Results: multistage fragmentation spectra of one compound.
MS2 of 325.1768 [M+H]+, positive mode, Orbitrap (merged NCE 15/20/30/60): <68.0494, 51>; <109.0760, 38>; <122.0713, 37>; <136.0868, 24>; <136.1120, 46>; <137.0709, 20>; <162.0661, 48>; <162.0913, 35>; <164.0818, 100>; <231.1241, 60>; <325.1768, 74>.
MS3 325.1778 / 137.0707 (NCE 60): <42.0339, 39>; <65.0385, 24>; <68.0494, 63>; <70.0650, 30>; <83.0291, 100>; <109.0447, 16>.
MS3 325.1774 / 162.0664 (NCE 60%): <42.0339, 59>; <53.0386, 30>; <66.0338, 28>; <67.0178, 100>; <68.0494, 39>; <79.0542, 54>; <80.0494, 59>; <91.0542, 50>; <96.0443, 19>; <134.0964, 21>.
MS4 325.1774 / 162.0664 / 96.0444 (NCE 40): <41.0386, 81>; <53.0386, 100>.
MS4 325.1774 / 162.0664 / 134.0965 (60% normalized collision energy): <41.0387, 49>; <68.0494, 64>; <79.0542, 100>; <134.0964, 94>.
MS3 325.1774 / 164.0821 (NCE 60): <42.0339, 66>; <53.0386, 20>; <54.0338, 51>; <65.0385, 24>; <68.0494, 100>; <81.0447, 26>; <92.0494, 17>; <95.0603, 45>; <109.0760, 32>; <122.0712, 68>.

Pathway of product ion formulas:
C17H21N6O+, minus C9H13N3 gives C8H8N3O+, minus C3H2N2 gives C5H6NO+
Candidate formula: C17H20N6O. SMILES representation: Cc1c(C(=O)N2CC3C4C=CC(C4)C3C2)nnn1-c1cnn(C)c1.
